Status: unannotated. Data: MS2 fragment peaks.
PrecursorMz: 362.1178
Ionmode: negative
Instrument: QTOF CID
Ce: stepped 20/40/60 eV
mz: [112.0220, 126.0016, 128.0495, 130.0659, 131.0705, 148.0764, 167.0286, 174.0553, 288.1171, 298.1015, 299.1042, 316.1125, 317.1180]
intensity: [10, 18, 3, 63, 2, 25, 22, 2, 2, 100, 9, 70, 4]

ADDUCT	[M+HCOO]-
PRECURSOR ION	C17H20N3O4S-
NEUTRAL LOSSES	CH2O2 (formic acid from the adduct) to 316.1125
FORMULA	C16H19N3O2S
SMILES	Cc1nc(C)c(CNC(=O)NC2c3ccccc3CC2O)s1
